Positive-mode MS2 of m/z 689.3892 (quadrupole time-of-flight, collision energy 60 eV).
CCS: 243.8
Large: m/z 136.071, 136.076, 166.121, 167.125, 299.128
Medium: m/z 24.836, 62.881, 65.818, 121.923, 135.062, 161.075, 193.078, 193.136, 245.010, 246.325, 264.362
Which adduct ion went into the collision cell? [2M+H]+
What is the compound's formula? C20H25FN2O2
Structural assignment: CC(C)n1cccc1C(=O)N(C)C1CCOC(c2ccc(F)cc2)C1
